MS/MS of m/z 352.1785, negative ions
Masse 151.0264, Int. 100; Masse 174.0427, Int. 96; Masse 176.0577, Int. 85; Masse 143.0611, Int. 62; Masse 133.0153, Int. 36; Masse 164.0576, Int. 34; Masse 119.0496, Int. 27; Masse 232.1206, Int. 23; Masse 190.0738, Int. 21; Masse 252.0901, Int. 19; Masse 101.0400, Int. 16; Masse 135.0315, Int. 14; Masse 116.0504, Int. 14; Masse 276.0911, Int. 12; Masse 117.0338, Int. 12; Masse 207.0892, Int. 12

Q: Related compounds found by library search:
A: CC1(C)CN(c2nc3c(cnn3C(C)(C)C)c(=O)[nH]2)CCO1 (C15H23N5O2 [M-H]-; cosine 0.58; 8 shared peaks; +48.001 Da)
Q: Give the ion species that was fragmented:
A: [M-H]-
Q: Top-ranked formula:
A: C19H23N5O2
Q: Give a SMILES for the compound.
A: CC(C)(C)n1ncc2c(=O)[nH]c(N3CCOC(c4ccccc4)C3)nc21
Q: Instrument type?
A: Bruker timsTOF Pro 2
Q: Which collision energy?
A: 60 eV
Q: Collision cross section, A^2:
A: 192.0
